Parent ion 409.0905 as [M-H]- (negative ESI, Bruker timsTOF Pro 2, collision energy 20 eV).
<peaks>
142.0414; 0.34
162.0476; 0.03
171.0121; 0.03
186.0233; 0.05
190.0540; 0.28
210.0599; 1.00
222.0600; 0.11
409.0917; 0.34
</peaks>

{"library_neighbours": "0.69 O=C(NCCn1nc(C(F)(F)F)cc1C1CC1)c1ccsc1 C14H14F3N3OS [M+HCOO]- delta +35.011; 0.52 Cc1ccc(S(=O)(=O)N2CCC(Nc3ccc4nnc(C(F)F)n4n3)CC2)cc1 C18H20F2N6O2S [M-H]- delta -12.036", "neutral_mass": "410.0973", "candidate_formulas": "C15H23FN2O6S2 (-0.9 ppm), C16H16F2N6O3S (+1.2 ppm), C13H26ClF2N2O4PS (-7.2 ppm); 236 CHNOPSFCl formulas within 10 ppm", "formula": "C16H16F2N6O3S", "fragments": "222.0600 C9H6F2N5-, 210.0599 C8H6F2N5-", "groups": "methoxy, sulfonamide, benzene ring", "smiles": "COc1ccc(S(=O)(=O)N2CC(Nc3ccc4nnc(C(F)F)n4n3)C2)cc1", "name": "N-[3-(difluoromethyl)-[1,2,4]triazolo[4,3-b]pyridazin-6-yl]-1-(4-methoxybenzenesulfonyl)azetidin-3-amine"}
